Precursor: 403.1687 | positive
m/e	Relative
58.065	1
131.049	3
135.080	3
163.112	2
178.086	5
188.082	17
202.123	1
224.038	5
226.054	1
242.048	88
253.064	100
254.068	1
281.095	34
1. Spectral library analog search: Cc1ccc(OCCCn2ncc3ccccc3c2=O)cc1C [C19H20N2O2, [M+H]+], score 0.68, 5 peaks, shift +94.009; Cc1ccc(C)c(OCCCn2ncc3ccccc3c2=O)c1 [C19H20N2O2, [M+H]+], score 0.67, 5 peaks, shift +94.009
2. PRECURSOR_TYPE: [M+H]+
3. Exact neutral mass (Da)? 402.1613
4. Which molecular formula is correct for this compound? C21H26N2O4S
5. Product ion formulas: 281.095 C13H17N2O3S+, 253.064 C11H13N2O3S+, 224.038 C10H10NO3S+, 135.080 C9H11O+, 131.049 C9H7O+
6. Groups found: lactam, sulfonamide, benzene ring
7. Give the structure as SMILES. CCc1ccc(OCCCNS(=O)(=O)c2ccc(C3CNC(=O)C3)cc2)cc1
8. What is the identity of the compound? N-[3-(4-ethylphenoxy)propyl]-4-(5-oxopyrrolidin-3-yl)benzenesulfonamide
9. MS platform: Orbitrap ID-X
10. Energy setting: NCE 30%
